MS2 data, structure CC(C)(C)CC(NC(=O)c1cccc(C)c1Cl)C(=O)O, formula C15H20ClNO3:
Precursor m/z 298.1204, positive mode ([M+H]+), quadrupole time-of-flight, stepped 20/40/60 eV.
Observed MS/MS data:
dominant, > 30 %	153.0112; 125.0158
intermediate, 5–30 %	89.0389; 252.1160
minor, ≤ 5 %	98.9999; 196.0532
Collision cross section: 167.8
